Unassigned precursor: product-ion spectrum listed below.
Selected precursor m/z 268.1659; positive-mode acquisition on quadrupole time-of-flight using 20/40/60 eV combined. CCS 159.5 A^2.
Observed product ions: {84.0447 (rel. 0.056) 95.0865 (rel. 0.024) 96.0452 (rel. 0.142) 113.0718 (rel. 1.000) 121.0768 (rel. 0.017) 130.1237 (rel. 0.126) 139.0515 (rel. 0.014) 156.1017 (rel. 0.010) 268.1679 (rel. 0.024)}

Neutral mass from [M+H]+: 268.1659 - 1.0073 = 267.1586 Da.
formula_candidates=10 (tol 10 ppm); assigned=C13H21N3O3; error=+1.2 ppm; rdbe=5
Explained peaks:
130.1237 C7H16NO+, loss of C6H6N2O2
113.0718 C5H9N2O+, loss of C8H13NO2
96.0452 C5H6NO+, loss of C8H16N2O2
84.0447 C4H6NO+, loss of C9H16N2O2
Product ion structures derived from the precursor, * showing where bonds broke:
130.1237 *NC(C)C1CCCCO1
113.0718 *NCc1cc(C)on1
96.0452 *Cc1cc(C)on1
84.0447 *c1cc(C)on1
Structure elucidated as Cc1cc(CNC(=O)NC(C)C2CCCCO2)no1; its formula is C13H21N3O3.
